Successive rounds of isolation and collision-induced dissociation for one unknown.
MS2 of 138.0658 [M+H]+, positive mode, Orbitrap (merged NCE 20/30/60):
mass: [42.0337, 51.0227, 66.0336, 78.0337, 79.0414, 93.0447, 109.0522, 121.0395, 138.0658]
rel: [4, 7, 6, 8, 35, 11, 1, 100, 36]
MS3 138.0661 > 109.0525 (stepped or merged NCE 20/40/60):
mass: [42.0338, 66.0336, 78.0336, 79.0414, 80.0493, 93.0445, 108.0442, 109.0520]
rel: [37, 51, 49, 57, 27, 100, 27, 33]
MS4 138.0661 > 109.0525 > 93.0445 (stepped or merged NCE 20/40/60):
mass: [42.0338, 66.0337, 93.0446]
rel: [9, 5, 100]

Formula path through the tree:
C6H8N3O+ -(HN2)-> C6H7NO+
Which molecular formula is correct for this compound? C6H7N3O. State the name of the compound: isoniazid. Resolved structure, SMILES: NNC(=O)c1ccncc1.
